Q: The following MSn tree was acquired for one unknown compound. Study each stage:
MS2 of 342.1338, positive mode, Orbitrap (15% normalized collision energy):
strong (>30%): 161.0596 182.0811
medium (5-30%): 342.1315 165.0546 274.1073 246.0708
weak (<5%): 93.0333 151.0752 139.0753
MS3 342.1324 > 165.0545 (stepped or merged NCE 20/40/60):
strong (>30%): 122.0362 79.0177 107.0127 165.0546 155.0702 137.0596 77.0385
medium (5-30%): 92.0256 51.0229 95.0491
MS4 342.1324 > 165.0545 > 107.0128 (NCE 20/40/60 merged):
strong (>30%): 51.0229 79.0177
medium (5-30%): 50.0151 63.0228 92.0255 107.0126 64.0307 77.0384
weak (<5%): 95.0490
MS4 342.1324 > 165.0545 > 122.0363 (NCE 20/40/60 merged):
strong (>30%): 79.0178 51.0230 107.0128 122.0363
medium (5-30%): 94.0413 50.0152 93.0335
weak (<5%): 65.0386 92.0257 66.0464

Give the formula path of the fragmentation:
C19H20NO5+ -(C10H11NO2)-> C9H9O3+ -(C3H6O)-> C6H3O2+
C19H20NO5+ -(C10H11NO2)-> C9H9O3+ -(C2H3O)-> C7H6O2+
Q: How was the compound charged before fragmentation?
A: [M+H]+
Q: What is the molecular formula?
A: C19H19NO5
Q: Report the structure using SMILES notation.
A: COc1cc(OC)cc(C(=O)NCC(c2ccco2)c2ccco2)c1
